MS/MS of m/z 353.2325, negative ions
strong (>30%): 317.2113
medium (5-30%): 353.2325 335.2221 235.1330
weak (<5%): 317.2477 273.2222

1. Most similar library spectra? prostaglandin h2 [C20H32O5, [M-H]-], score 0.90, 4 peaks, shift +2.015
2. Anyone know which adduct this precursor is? [M-H]-
3. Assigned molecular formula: C20H34O5
4. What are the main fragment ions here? 335.2221 C20H31O4-, 317.2113 C20H29O3-, 235.1330 C14H19O3-
5. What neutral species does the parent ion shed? H2O (water) to 335.2221, H4O2 (two waters) to 317.2113
6. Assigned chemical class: Fatty Acyls
7. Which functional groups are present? carboxylic acid, ketone, alcohol
8. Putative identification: alprostadil
9. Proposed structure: CCCCCC(O)C=CC1C(O)CC(=O)C1CCCCCCC(=O)O
10. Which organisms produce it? Larix sibirica, Homo sapiens
11. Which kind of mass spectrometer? Orbitrap ID-X
12. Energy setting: 15% (normalized)
